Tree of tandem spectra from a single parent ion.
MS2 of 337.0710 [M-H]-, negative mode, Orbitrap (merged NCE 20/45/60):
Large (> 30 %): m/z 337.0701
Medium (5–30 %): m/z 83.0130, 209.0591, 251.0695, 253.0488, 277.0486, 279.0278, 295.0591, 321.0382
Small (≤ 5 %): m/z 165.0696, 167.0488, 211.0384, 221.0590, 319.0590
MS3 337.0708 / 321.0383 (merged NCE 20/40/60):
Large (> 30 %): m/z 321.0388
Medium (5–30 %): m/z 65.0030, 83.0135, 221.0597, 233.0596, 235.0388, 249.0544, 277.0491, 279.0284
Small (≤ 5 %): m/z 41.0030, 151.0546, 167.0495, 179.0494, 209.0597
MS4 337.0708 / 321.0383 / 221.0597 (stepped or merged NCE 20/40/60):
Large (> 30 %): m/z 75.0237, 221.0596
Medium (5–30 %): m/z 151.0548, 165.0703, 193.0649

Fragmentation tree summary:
C19H13O6-, minus CH4 gives C18H9O6-
formula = C19H14O6
class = Phenylpropanoids and polyketides > Neoflavonoids > Neoflavones
smiles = c1(C(C)=O)c(O)c(C(C)=O)c2oc(=O)cc(-c3ccccc3)c2c1O
